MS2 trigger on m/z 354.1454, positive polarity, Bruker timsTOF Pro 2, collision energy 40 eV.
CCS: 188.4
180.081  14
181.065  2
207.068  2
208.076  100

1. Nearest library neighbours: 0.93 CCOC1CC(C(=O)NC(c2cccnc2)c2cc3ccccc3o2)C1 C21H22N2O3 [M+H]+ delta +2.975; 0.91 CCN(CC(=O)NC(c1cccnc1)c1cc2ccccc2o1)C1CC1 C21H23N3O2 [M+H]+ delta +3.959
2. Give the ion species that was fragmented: [M+H]+
3. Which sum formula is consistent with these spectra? C19H19N3O4
4. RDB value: 12
5. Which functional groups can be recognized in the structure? amide, carbamate, benzene ring, pyridine, furan
6. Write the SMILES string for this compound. CCOC(=O)NCC(=O)NC(c1cccnc1)c1cc2ccccc2o1
